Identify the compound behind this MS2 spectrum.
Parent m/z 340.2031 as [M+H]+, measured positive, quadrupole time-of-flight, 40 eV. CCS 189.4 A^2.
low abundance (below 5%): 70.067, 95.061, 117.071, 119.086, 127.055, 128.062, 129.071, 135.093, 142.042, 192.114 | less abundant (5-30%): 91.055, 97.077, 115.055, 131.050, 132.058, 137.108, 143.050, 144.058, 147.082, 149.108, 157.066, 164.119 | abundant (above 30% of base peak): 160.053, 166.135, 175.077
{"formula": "C20H25N3O2", "smiles": "COc1cccc(C2CC2C(=O)N2CCCC(c3cc(C)[nH]n3)C2)c1", "name": "1-[2-(3-methoxyphenyl)cyclopropanecarbonyl]-3-(5-methyl-1H-pyrazol-3-yl)piperidine"}
